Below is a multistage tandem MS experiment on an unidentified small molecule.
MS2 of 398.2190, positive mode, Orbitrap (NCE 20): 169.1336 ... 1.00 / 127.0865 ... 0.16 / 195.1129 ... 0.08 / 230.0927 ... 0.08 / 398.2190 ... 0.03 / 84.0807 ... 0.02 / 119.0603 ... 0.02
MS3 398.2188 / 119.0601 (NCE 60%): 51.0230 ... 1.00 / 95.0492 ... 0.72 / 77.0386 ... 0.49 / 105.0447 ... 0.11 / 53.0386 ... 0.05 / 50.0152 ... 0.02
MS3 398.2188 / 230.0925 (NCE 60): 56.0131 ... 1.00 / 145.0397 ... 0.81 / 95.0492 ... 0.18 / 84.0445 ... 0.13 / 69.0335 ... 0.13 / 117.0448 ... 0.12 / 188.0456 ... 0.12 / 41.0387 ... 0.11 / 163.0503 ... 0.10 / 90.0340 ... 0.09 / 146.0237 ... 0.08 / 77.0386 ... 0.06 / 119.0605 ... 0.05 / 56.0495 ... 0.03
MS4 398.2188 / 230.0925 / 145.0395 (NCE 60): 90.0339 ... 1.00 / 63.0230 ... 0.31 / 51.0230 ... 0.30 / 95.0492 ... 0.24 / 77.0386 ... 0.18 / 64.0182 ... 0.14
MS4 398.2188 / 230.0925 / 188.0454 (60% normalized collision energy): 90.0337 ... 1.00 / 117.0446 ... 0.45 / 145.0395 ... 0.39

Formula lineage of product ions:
C21H28N5O3+, minus C14H21N3O3 gives C7H7N2+
C21H28N5O3+, minus C9H16N2O gives C12H12N3O2+, minus C4H7NO gives C8H5N2O+
C21H28N5O3+, minus C9H16N2O gives C12H12N3O2+, minus C3H6 gives C9H6N3O2+
adduct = [M+H]+
formula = C21H27N5O3
smiles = C(NC(=O)N1CCC(NC(=O)C2CC2)CC1)C(C)c1nc(-c2ccccc2)no1
name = 4-cyclopropaneamido-N-[2-(3-phenyl-1,2,4-oxadiazol-5-yl)propyl]piperidine-1-carboxamide
